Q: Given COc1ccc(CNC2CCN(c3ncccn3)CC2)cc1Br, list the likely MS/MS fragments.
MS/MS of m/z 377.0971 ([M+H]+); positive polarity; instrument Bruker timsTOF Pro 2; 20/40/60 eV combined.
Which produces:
m/z 198.9758 : 999 <C8H8BrO+>, 105.0340 : 73 <C7H5O+>, 77.0391 : 87 <C6H5+>
